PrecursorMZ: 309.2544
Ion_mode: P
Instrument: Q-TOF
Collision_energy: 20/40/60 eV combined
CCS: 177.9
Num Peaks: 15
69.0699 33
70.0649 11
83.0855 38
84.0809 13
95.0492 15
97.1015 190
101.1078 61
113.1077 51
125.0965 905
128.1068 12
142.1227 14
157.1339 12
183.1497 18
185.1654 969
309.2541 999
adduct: [M+H]+
precursor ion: C18H33N2O2+
fragments: 185.1654 C10H21N2O+; 125.0965 C8H13O+; 97.1015 C7H13+
formula: C18H32N2O2
groups: amide, tertiary amine
smiles: CC1(C)C(C(=O)N2CCCN(C3CCOCC3)CC2)C1(C)C
